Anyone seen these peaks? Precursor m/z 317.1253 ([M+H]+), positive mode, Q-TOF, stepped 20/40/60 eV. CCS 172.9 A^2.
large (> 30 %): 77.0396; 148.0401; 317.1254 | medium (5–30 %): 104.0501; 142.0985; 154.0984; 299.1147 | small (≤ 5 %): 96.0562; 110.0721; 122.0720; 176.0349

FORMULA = C15H16N4O4
SMILES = COCCn1ccc(NC(=O)Cn2c(=O)oc3ccccc32)n1
